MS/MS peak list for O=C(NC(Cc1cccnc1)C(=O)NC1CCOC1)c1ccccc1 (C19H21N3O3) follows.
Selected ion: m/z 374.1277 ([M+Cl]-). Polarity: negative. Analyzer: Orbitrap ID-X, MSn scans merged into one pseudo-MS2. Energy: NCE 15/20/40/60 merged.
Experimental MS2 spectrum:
**M (5 to 30%)** 41.9981 [CNO-]	104.0503 [C7H6N-]	120.0454 [C7H6NO-]	374.1275
**S (over 30%)** 217.0981 [C12H13N2O2-]	338.1509 [C19H20N3O3-]
